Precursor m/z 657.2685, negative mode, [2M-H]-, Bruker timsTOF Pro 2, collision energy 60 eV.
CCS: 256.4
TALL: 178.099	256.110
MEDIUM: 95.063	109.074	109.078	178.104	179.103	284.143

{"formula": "C17H19N3O4", "smiles": "C1CN(C(=O)c2cc(CC)nn2C)C(C(=O)O)c2ccccc2O1"}
